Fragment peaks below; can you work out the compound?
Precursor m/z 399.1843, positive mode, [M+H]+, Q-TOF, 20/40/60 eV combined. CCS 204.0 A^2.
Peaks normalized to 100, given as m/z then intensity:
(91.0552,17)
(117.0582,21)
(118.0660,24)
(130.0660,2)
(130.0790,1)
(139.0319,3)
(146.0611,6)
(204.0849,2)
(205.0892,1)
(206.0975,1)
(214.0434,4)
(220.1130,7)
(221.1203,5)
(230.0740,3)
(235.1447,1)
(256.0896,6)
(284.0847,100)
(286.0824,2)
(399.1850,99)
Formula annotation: C23H27ClN2O2
Identified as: [1-(3-{[3-(2-chlorophenyl)cyclobutyl]amino}benzoyl)piperidin-3-yl]methanol
Structure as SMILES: c1ccc(NC2CC(c3ccccc3Cl)C2)cc1C(=O)N1CCCC(CO)C1
